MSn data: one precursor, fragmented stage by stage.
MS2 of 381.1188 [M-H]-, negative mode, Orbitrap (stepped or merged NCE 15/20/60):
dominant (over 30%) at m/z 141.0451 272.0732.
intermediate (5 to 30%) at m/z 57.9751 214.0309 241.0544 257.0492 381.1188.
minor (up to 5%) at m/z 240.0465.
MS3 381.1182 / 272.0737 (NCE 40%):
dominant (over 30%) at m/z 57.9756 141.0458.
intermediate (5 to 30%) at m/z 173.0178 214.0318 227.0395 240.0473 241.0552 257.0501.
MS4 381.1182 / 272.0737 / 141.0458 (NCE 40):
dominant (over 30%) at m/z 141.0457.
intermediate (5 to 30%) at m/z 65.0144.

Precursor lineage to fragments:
C20H18FN4OS-, minus C7H6F gives C13H12N4OS-
1. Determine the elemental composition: C20H19FN4OS
2. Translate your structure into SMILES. c1cccc(CSc2nnc(-c3c[nH]c4ccccc34)n2CCOC)c1F
